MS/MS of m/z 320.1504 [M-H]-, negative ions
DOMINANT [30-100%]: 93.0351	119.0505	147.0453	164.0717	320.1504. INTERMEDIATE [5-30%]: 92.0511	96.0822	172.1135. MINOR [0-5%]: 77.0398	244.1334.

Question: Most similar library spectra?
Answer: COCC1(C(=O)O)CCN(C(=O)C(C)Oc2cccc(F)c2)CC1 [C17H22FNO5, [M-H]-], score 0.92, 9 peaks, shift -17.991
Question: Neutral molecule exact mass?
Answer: 321.1576
Question: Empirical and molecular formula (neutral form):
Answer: C17H23NO5
Question: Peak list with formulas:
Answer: 244.1334 C15H18NO2-, 172.1135 C12H14N-, 164.0717 C9H10NO2-, 147.0453 C9H7O2-, 119.0505 C8H7O-, 96.0822 C6H10N-, 93.0351 C6H5O-, 92.0511 C6H6N-
Question: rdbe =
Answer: 7
Question: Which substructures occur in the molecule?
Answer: carboxylic acid; amide; methoxy; benzene ring; piperidine
Question: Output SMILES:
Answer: C(=O)(C(C)Oc1ccccc1)N1CCC(COC)(C(=O)O)CC1
Question: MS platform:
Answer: Bruker timsTOF Pro 2
Question: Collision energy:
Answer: stepped 20/40/60 eV
Question: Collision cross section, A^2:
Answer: 181.3
